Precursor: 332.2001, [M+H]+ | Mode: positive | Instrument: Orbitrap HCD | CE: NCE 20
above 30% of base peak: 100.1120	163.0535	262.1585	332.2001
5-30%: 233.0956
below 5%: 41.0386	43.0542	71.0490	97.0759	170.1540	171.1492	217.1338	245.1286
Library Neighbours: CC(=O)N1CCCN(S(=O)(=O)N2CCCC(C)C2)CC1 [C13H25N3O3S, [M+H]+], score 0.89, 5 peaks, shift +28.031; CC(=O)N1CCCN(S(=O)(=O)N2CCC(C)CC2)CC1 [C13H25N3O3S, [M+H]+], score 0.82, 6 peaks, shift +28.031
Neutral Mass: 331.1930
Candidate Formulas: C15H29N3O3S (-0.4 ppm), C12H27F2N3O5 (+2.9 ppm), C17H30ClNO3 (+4.2 ppm), C10H24F3N7O2 (-4.6 ppm); 11 CHNOPSFCl formulas within 5 ppm
Formula: C15H29N3O3S
Rdbe: 3
Groups: amide, sulfonamide, piperidine
Smiles: CC(C)C(=O)N1CCCN(S(=O)(=O)N2CCCCC2C)CC1
